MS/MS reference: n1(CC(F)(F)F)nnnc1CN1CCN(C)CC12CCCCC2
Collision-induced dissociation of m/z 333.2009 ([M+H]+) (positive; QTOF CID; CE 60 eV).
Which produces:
"ProductMz","Intensity","assignment"
"181.170","14","C11H21N2+"
"152.144","23","C10H18N+"
"138.129","100","C9H16N+"
"137.033","20",""
"124.113","73","C8H14N+"
"123.105","9",""
"110.096","18","C7H12N+"
"96.082","10","C6H10N+"
"95.086","44","C7H11+"
"93.071","17","C7H9+"
"85.077","9","C4H9N2+"
"77.040","9","C6H5+"
